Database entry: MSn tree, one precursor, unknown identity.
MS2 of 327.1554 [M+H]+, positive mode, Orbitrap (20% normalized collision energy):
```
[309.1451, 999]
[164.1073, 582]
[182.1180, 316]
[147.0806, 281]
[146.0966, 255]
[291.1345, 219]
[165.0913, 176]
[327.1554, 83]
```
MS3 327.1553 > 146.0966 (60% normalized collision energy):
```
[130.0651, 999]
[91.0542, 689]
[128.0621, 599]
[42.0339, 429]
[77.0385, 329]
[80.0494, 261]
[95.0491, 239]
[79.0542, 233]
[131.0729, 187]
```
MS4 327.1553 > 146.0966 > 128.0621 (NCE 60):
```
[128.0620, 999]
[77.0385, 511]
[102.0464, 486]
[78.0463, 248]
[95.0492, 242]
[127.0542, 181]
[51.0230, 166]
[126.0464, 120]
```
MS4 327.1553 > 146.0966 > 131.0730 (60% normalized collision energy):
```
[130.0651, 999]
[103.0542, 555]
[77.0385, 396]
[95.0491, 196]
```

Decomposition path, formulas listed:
C15H23N2O6+ -(C5H11NO6)-> C10H12N+ -(H4N)-> C10H8+
C15H23N2O6+ -(C5H11NO6)-> C10H12N+ -(CH3)-> C9H9N+
FORMULA: C15H22N2O6
CLASS: Organic acids and derivatives > Carboxylic acids and derivatives > Amino acids, peptides, and analogues
SMILES: CC(NC(=O)C(N)CC(O)C(=O)O)C(O)C12CC1CC=CC2=O
